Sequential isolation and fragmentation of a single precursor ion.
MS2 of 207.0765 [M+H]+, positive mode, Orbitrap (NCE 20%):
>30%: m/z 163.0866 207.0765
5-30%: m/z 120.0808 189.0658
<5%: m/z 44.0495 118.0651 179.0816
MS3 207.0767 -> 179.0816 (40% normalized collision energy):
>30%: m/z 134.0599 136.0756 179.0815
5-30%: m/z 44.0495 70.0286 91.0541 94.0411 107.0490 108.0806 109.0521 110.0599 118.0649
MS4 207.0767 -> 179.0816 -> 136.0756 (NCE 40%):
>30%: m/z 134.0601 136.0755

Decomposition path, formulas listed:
C10H11N2O3+ -(CO)-> C9H11N2O2+ -(CHNO)-> C8H10NO+
Formula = C10H10N2O3
Smiles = c1cc(C(=O)O)ccc1N1CCNC1=O
